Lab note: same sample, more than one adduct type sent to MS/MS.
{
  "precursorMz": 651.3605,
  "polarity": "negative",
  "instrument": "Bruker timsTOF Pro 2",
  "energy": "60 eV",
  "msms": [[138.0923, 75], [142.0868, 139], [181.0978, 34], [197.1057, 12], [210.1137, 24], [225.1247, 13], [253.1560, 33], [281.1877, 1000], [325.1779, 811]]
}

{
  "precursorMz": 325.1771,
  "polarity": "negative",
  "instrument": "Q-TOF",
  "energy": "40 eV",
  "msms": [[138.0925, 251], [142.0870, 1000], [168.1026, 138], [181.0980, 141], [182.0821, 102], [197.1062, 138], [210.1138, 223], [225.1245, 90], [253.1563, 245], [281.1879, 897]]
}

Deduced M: 326.1839 from 651.3605 as [2M-H]-, 326.1844 from 325.1771 as [M-H]-.
FORMULA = C16H26N2O5
FRAGMENTS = from the [2M-H]- precursor, 325.1779 C16H25N2O5-, 281.1877 C15H25N2O3-, 181.0978 C9H13N2O2-, 142.0868 C7H12NO2-, 138.0923 C8H12NO-
SMILES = CC(C)C(C(=O)O)N1CCC(NC(=O)C2(C)CCOCC2)C1=O
